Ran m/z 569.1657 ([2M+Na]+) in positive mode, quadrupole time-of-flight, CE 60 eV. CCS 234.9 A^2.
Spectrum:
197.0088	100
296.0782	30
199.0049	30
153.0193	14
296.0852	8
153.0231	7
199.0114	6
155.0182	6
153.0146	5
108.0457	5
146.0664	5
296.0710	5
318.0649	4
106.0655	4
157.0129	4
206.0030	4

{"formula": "C11H16ClN3O3", "fragments": "199.0114 C8H4N2NaO3+, 153.0193 C5H7ClN2Na+, 108.0457 C6H6NO+", "smiles": "Cc1c(Cl)c(C(=O)NC(C(=O)O)C(C)C)nn1C"}
